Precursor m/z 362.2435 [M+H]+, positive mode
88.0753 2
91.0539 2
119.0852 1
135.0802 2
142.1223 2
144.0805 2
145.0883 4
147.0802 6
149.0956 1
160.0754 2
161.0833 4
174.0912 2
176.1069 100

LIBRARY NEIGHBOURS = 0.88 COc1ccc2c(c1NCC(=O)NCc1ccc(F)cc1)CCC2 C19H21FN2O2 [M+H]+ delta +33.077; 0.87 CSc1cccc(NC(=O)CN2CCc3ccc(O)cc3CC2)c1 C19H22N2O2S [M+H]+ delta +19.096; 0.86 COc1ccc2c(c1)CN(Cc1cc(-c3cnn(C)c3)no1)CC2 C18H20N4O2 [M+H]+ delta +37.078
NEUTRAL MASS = 361.2365
FORMULA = C20H31N3O3
FRAGMENTS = 176.1069 C11H14NO+, 161.0833 C10H11NO+, 147.0802 C10H11O+, 145.0883 C10H11N+
GROUPS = amide, methoxy, tertiary amine, benzene ring, morpholine
SMILES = COc1cccc2c1CCN(CC(=O)NCC(C)(C)N1CCOCC1)C2
INSTRUMENT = Orbitrap ID-X
COLLISION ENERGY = 60% (normalized)
